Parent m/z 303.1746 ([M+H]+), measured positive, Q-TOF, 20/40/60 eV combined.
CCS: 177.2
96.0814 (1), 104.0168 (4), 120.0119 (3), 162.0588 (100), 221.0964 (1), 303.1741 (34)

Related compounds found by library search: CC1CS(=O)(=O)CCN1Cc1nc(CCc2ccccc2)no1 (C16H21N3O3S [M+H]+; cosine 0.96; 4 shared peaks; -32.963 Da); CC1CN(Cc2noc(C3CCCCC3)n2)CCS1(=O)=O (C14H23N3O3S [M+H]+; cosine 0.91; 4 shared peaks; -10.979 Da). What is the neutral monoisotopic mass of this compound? 302.1664. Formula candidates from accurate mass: C14H23F5O (+1.4 ppm), C14H26N2O3S (+3.0 ppm), C16H24F2O3 (-6.7 ppm); 19 CHNOPSFCl formulas within 10 ppm. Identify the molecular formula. C14H26N2O3S. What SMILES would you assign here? CC1CS(=O)(=O)CCN1CC(=O)N(C)C1CCCCC1.
